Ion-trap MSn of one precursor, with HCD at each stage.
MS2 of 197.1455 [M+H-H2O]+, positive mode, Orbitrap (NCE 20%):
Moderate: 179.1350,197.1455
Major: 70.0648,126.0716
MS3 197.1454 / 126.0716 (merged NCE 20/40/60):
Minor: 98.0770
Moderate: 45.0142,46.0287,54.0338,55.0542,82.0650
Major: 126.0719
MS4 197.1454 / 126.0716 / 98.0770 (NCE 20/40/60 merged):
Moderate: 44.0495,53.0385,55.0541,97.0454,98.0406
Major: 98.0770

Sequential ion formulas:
C9H18BN2O2+, minus C4H9N gives C5H9BNO2+, minus CO gives C4H9BNO+
{"formula": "C9H19BN2O3", "smiles": "CC(C)C(N)C(=O)N1CCCC1B(O)O", "name": "Talabostat"}
